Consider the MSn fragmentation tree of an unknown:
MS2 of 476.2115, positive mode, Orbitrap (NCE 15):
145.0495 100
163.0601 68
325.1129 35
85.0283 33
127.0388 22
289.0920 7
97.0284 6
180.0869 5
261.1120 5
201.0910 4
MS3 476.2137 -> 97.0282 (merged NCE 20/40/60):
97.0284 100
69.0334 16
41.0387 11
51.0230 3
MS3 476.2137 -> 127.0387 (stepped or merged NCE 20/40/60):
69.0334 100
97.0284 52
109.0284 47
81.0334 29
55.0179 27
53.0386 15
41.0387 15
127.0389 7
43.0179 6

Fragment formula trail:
C21H34NO11+ -(C16H29NO9)-> C5H5O2+
C21H34NO11+ -(C15H27NO8)-> C6H7O3+
Which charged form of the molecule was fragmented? [M+NH4]+. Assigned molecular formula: C21H30O11. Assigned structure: C=CCc1ccc(OC2OC(COC3OC(CO)C(O)C(O)C3O)C(O)C(O)C2O)cc1. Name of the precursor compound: 2-(hydroxymethyl)-6-[[3,4,5-trihydroxy-6-(4-prop-2-enylphenoxy)oxan-2-yl]methoxy]oxane-3,4,5-triol.
